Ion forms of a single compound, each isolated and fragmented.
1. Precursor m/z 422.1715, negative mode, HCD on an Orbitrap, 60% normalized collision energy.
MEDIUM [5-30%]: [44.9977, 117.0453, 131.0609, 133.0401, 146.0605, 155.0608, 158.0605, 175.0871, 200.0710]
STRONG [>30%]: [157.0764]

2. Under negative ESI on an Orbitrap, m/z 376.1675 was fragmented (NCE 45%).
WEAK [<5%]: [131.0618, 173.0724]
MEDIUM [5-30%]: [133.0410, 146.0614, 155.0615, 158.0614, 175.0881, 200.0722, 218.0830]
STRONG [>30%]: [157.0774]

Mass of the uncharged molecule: 377.1733 from 422.1715 as [M+HCOO]-, 377.1748 from 376.1675 as [M-H]-.
{"formula": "C22H23N3O3", "fragments": "from the [M+HCOO]- precursor, 200.0710 C12H10NO2-; 175.0871 C10H11N2O-; 158.0605 C10H8NO-; 157.0764 C10H9N2-; 155.0608 C10H7N2-", "smiles": "O=C1Cc2cc(CCCC(=O)Nc3ccccc3N3CCCC3=O)ccc2N1"}
